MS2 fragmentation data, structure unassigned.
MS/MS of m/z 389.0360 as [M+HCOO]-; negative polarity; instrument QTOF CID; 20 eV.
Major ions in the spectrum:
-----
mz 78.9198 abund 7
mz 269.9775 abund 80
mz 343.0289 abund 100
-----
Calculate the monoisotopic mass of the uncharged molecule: 344.0372. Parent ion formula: C14H18BrN2O6-. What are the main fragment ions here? 343.0289 C13H16BrN2O4-; 269.9775 C10H9BrNO3-; 78.9198 Br-. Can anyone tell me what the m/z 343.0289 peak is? C13H16BrN2O4-. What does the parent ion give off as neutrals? CH2O2 (formic acid from the adduct) to 343.0289. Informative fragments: 78.9198 = bromide. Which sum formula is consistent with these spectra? C13H17BrN2O4. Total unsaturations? 6. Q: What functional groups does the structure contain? amide, alcohol, piperidine, furan, aryl bromide. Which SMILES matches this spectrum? CNC(=O)CC1(O)CCCN(C(=O)c2ccc(Br)o2)C1.
